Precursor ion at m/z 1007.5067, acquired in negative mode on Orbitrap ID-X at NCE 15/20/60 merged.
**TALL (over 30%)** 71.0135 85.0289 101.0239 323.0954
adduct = [M+HCOO]-
formula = C47H78O20
fragments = 101.0239 C4H5O3-, 85.0289 C4H5O2-, 71.0135 C3H3O2-
class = Steroidal glycosides
smiles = COC1CC(OC2CCC3(C)C(=CCC4C3CCC3(C)C(C(C)OC5OC(COC6OC(CO)C(O)C(O)C6O)C(O)C(O)C5O)CCC43O)C2)OC(C)C1OC1OC(C)C(O)C(OC)C1O
